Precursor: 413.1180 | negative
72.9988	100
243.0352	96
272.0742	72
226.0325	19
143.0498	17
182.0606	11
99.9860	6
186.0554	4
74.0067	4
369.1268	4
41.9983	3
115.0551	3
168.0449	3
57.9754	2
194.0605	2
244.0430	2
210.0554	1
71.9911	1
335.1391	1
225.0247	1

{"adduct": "[M-H]-", "neutral_mass": "414.1249", "formula": "C21H22N2O5S", "precursor_ion": "C21H21N2O5S-", "diagnostic_ions": "41.9983 = cyanate", "class": "Carboxylic acids and derivatives / Amino acids, peptides, and analogues", "smiles": "CCOc1ccc2ccccc2c1C(=O)NC1C(=O)N2C1SC(C)(C)C2C(=O)O", "name": "nafcillin", "instrument": "Orbitrap ID-X, MSn scans merged into one pseudo-MS2", "collision_energy": "stepped or merged NCE 15/20/40/60"}
